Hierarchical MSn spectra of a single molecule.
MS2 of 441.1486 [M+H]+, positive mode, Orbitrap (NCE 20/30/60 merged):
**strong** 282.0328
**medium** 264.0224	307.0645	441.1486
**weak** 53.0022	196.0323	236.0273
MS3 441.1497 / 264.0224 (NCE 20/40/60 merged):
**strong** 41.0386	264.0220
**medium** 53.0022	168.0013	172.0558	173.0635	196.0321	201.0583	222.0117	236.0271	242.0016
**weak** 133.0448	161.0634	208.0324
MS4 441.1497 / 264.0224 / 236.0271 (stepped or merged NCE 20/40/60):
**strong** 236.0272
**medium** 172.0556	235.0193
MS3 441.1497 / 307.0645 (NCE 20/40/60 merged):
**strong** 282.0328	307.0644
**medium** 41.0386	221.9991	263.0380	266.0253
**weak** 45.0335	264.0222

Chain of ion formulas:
C23H23ClFN4O2+, minus C10H15N3 gives C13H8ClFNO2+, minus CO gives C12H8ClFNO+
C23H23ClFN4O2+, minus C8H10N2 gives C15H13ClFN2O2+
Formula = C23H22ClFN4O2
Smiles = Cc1ccncc1N1CCN(C(=O)c2cn(C3CC3)c3cc(Cl)c(F)cc3c2=O)CC1
